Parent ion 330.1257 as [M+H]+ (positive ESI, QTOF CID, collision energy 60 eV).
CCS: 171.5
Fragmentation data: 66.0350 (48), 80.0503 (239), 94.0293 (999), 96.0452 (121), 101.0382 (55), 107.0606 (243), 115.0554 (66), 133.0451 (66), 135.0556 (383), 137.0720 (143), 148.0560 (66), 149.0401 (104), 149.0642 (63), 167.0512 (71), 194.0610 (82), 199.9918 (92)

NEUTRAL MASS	329.1176
PRECURSOR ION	C17H17FN3O3+
FRAGMENTS	194.0610 C10H9FNO2+, 167.0512 C9H8FO2+, 149.0642 C9H8FN+, 149.0401 C9H6FO+, 148.0560 C9H7FN+, 135.0556 C7H7N2O+, 133.0451 C9H6F+, 107.0606 C6H7N2+
FORMULA	C17H16FN3O3
RDBE	11
GROUPS	carboxylic acid; amide; benzene ring; pyrimidine; aryl fluoride
SMILES	Cc1ncc(C(=O)N2CCc3cc(F)c(C(=O)O)cc3C2)c(C)n1
